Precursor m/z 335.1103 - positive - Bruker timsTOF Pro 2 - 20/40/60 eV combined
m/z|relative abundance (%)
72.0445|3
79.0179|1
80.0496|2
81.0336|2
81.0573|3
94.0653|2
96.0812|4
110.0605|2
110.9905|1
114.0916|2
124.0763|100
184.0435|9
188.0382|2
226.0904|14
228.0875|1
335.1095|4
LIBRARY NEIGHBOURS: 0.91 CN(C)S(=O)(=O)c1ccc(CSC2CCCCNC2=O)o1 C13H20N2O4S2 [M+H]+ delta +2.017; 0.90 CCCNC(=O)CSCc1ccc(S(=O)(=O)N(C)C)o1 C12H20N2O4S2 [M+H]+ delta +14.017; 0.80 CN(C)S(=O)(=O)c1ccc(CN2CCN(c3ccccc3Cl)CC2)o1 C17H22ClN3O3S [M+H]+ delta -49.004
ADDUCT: [M+H]+
NEUTRAL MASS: 334.1021
CANDIDATE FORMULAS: C13H22N2O4S2 (+2.8 ppm), C8H15ClF4N8 (-4.2 ppm), C9H22N2O9S (-4.7 ppm), C10H20F2N2O6S (+6.0 ppm), C13H14F4N4O2 (-6.8 ppm); 84 CHNOPSFCl formulas within 10 ppm
FORMULA: C13H22N2O4S2
SMILES: CC(C)N(C)C(=O)CSCc1ccc(S(=O)(=O)N(C)C)o1
